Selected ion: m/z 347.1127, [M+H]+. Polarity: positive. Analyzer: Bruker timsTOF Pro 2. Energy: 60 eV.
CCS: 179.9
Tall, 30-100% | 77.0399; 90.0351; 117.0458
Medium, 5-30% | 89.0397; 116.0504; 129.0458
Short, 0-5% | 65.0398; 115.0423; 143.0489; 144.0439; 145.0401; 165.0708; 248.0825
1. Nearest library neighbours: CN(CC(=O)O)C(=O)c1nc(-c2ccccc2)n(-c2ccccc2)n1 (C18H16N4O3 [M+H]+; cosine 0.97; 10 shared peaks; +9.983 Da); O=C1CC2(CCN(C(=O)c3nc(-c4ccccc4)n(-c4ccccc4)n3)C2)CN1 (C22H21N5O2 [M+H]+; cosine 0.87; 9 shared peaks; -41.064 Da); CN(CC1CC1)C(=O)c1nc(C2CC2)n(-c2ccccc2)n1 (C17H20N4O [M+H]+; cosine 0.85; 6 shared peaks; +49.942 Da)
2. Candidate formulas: C11H18N6O5S (-1.5 ppm), C17H13F3N4O (+3.7 ppm), C14H20ClFN4OS (+6.9 ppm); 90 CHNOPSFCl formulas within 10 ppm
3. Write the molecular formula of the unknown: C17H13F3N4O
4. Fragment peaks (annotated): 248.0825 C15H10N3O+; 90.0351 C3H5FNO+
5. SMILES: O=C(NCC(F)(F)F)c1nc(-c2ccccc2)n(-c2ccccc2)n1
